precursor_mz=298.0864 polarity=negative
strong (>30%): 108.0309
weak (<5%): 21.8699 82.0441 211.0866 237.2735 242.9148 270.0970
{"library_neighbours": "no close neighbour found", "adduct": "[M-H]-", "neutral_mass": "299.0940", "formula": "C12H17N3O4S", "groups": "sulfone; urea; pyridine", "smiles": "O1CCCC1CNC(=O)Nc1ccc(S(C)(=O)=O)nc1", "instrument": "Bruker timsTOF Pro 2", "collision_energy": "60 eV", "ccs": "193.8"}
